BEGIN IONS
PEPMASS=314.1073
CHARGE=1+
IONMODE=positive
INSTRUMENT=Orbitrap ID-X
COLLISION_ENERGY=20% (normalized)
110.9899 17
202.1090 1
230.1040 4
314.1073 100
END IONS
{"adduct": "[M+H]+", "neutral_mass": "313.0997", "formula": "C15H15N5OS", "rdbe": "11", "smiles": "O=C(c1cccs1)N1CCN(c2nnc3ccccn23)CC1", "name": "1-(THIOPHENE-2-CARBONYL)-4-{[1,2,4]TRIAZOLO[4,3-A]PYRIDIN-3-YL}PIPERAZINE"}
